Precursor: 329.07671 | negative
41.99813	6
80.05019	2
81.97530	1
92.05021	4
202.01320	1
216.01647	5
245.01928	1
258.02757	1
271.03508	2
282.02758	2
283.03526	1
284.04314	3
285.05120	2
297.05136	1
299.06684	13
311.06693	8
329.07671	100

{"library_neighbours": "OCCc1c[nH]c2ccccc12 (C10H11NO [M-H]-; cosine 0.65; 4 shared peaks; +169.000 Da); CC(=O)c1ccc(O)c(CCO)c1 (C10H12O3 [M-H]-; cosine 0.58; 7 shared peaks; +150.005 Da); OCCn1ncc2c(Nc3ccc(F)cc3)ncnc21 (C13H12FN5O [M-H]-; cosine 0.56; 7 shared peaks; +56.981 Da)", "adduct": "[M-H]-", "candidate_formulas": "C17H15FN2O2S (+0.5 ppm), C10H23N2O4PS2 (+0.9 ppm), C16H17ClF2O3 (+1.7 ppm), C14H19ClF4S (+2.3 ppm); 39 CHNOPSFCl formulas within 5 ppm", "formula": "C17H15FN2O2S", "fragments": "311.06693 C17H12FN2OS-, 299.06684 C16H12FN2OS-, 216.01647 C11H5FN2S-, 41.99813 CNO-", "smiles": "O=c1[nH]c(C2CCOCC2)nc2cc(-c3ccc(F)cc3)sc12", "instrument": "Orbitrap ID-X", "collision_energy": "stepped or merged NCE 20/60"}
